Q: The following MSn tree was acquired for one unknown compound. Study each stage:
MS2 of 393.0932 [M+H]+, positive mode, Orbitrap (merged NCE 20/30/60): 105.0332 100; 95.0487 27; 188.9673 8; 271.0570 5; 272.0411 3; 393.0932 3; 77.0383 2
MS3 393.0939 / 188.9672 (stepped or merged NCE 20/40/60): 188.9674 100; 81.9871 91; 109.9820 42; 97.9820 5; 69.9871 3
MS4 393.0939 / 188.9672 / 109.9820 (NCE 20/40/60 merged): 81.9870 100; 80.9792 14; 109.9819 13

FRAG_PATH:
C18H21N2O4S2+, minus C12H16N2O gives C6H5O3S2+, minus CH3O2S gives C5H2OS+
Question: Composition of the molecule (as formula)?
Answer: C18H20N2O4S2
Question: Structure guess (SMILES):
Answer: CS(=O)(=O)c1csc(C(=O)N2CCC(NC(=O)c3ccccc3)CC2)c1
